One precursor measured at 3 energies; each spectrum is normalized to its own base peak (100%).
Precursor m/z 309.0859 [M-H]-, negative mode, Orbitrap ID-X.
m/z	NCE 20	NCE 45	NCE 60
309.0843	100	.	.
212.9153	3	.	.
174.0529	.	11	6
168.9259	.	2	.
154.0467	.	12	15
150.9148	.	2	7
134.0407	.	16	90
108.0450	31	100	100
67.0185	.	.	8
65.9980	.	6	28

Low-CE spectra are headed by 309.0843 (C15H12F3N2O2-); high-CE spectra are headed by 108.0450 (C6H6NO-).
Q: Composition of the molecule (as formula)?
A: C15H13F3N2O2
Q: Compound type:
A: Benzenoids > Benzene and substituted derivatives > Trifluoromethylbenzenes
Q: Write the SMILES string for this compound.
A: Cc1cc(NC(=O)C(C#N)=C(O)C2CC2)ccc1C(F)(F)F
Q: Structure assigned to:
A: Laflunimus
